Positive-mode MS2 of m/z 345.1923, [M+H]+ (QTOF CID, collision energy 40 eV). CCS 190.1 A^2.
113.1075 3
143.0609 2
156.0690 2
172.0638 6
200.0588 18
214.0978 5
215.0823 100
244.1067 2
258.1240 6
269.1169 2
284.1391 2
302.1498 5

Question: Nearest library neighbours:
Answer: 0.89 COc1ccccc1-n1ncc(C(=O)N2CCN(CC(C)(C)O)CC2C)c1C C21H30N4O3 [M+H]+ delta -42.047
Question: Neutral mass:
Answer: 344.1848
Question: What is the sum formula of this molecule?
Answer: C18H24N4O3
Question: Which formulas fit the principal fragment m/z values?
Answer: 302.1498 C16H20N3O3+, 258.1240 C14H16N3O2+, 215.0823 C12H11N2O2+, 200.0588 C11H8N2O2+, 172.0638 C10H8N2O+
Question: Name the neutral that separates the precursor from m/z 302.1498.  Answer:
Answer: C2H5N
Question: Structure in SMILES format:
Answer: COc1ccc(C)cc1-n1ccc(C(=O)N2CCN(CCO)CC2)n1
